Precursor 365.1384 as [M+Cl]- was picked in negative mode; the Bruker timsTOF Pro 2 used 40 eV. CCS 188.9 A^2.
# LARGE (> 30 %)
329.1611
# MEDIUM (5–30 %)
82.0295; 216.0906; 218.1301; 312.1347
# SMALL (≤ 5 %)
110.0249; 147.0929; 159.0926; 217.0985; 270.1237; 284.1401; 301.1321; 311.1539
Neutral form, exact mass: 330.1692
How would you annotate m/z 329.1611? C17H21N4O3-
In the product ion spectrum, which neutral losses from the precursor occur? ClH (hydrogen chloride) to 329.1611
Molecular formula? C17H22N4O3
What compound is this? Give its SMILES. NC(=O)C1CCCN1Cc1cccc(NC(=O)C2CCC(=O)N2)c1
